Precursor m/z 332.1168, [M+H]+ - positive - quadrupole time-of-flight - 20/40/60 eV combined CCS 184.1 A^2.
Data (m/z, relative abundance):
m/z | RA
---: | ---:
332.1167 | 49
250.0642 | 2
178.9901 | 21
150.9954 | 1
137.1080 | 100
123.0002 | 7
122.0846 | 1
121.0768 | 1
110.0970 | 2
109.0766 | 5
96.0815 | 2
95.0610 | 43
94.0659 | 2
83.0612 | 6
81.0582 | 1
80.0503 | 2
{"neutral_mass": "331.1088", "precursor_ion": "C17H19ClN3O2+", "fragments": "178.9901 C9H4ClO2+; 137.1080 C8H13N2+; 95.0610 C5H7N2+", "formula": "C17H18ClN3O2", "rdbe": "10", "groups": "amide; benzene ring; furan; pyrazole; aryl chloride", "smiles": "CC(C)C(NC(=O)c1c(Cl)oc2ccccc12)c1cnn(C)c1"}
